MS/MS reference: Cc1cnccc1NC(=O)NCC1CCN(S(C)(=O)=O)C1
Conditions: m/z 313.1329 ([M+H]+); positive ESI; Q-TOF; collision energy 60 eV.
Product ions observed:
Minor, up to 5%: 99.003
Moderate, 5 to 30%: 108.057 [C5H6N3+] 269.117
Major, over 30%: 109.077 [C6H9N2+]
